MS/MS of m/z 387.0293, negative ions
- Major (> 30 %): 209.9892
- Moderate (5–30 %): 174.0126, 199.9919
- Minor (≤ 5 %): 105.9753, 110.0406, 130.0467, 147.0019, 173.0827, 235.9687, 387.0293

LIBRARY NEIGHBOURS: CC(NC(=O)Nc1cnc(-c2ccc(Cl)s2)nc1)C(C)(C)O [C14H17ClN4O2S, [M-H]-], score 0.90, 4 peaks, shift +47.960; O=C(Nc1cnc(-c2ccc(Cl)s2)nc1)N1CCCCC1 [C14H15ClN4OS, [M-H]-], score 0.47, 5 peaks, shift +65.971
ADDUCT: [M-H]-
FORMULA: C15H12ClF3N4OS
GROUPS: urea; piperidine; pyrrolidine; thiophene; pyrimidine; trifluoromethyl; aryl chloride
SMILES: O=C(Nc1cnc(-c2ccc(Cl)s2)nc1)N1CC2CC2(C(F)(F)F)C1
INSTRUMENT: Orbitrap ID-X
COLLISION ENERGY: NCE 45
